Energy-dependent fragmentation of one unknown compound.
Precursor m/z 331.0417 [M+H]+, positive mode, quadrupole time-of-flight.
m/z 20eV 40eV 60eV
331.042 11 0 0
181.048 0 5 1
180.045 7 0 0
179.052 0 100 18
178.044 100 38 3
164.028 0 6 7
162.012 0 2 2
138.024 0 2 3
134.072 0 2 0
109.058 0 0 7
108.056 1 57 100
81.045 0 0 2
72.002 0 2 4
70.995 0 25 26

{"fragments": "178.044 C8H8N3S+", "formula": "C15H11ClN4OS", "smiles": "c1cc(OCc2csc(-c3cnn(C)c3)n2)c(Cl)cc1C#N"}
